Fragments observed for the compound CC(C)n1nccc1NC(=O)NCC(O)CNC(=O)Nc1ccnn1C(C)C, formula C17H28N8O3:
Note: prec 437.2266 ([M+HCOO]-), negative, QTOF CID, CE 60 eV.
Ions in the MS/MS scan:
│ ProductMz │ norm. int. │
│ 124.0877 │ 31 │
│ 115.0540 │ 15 │
│ 115.0493 │ 25 │
│ 82.0421 │ 100 │
│ 70.0309 │ 5 │
